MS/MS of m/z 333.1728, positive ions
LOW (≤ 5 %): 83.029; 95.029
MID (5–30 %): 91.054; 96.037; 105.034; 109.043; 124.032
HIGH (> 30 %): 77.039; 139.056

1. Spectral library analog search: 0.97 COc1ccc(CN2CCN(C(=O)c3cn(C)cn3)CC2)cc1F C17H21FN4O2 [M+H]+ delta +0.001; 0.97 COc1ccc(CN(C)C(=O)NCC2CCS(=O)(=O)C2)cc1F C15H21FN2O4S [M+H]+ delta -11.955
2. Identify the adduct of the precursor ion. [M+H]+
3. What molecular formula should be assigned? C17H21FN4O2
4. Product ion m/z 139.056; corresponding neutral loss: C9H14N4O
5. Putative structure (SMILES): COc1ccc(CN2CCN(C(=O)c3cnn(C)c3)CC2)cc1F
6. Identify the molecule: 1-[(3-fluoro-4-methoxyphenyl)methyl]-4-(1-methyl-1H-pyrazole-4-carbonyl)piperazine
7. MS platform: Bruker timsTOF Pro 2
8. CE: 60 eV
9. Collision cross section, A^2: 185.2
